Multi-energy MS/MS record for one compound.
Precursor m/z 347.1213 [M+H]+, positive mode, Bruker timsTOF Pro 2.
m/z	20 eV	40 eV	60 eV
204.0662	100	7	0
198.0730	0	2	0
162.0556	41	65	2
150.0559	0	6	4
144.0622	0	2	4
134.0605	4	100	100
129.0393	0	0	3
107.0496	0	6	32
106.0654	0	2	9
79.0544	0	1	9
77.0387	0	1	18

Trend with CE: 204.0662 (C11H10NO3+) dominant early, 134.0605 (C8H8NO+) dominant late.
{"fragments": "204.0662 C11H10NO3+; 134.0605 C8H8NO+; 107.0496 C7H7O+; 77.0387 C6H5+", "formula": "C18H16F2N2O3", "smiles": "CN(C(=O)CCN1C(=O)COc2ccccc21)c1cc(F)ccc1F"}
